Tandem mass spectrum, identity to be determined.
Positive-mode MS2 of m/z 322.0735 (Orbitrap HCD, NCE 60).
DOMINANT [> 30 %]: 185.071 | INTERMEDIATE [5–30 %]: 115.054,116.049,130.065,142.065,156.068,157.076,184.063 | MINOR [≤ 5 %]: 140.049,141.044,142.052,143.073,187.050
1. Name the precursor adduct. [M+H]+
2. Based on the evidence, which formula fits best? C18H12ClN3O
3. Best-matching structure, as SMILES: Cc1cc(-c2nnc(-c3cccc(Cl)c3)o2)c2ccccc2n1
